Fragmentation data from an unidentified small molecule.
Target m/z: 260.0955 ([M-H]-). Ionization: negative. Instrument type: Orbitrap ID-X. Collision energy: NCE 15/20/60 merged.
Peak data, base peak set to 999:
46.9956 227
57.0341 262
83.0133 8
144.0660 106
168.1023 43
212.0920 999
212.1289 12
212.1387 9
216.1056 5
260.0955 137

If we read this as [M-H]-, the neutral should be 260.0955 + 1.0073 = 261.1028 Da.
The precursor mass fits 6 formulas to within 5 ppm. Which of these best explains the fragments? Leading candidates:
C12H12FN5O +0.7 ppm, 16%
C8H17F2NO6 +1.5 ppm, 16%
C12H20FNS2 +2.5 ppm, 14%
C11H19NO4S -2.7 ppm, 99%
C9H13F2N5O2 -3.7 ppm, 16%
The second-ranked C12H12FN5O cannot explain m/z 212.0920, whereas C11H19NO4S assigns it as C10H14NO4-.
Given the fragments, C11H19NO4S is the most plausible formula (-2.7 ppm; RDBE 3).
Given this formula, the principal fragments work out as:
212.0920 C10H14NO4-, loss of methanethiol (CH4S)
168.1023 C9H14NO2-, loss of C2H4O2S
144.0660 C6H10NO3-, loss of C5H8OS
57.0341 C3H5O-, loss of C8H13NO3S
46.9956 CH3S-, loss of C10H15NO4
Cleaved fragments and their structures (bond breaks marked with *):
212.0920 *CC(C)C(=O)N1CCOCC1CC(=O)O
168.1023 *CC(C)C(=O)N1CCOCC1C*
144.0660 *N1CCOCC1CC(=O)O
The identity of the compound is C(=O)(C(C)CSC)N1CCOCC1CC(=O)O, formula C11H19NO4S.
